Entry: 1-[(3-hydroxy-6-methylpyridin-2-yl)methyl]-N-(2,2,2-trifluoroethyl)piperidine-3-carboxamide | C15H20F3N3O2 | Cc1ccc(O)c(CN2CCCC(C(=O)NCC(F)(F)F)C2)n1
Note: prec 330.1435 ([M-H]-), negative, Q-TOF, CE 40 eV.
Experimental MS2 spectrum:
68.995;5% (CF3-)
121.077;14% (C7H9N2-)
149.072;13% (C8H9N2O-)
169.078;14% (C8H10FN2O-)
189.084;31%
209.090;100%
CCS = 182.3
